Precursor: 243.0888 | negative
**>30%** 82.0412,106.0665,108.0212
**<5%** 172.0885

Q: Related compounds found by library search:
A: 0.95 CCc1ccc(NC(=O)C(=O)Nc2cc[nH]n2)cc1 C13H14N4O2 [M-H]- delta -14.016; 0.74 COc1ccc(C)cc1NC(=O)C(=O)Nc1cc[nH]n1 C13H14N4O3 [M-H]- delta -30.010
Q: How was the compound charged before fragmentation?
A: [M-H]-
Q: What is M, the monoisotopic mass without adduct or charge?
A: 244.0960
Q: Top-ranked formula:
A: C12H12N4O2
Q: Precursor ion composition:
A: C12H11N4O2-
Q: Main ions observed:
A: 108.0212 C4H2N3O-, 106.0665 C7H8N-, 82.0412 C3H4N3-
Q: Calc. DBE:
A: 9
Q: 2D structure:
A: [nH]1ccc(NC(=O)C(=O)Nc2cccc(C)c2)n1
Q: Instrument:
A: Bruker timsTOF Pro 2
Q: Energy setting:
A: 40 eV
Q: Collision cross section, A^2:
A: 157.8
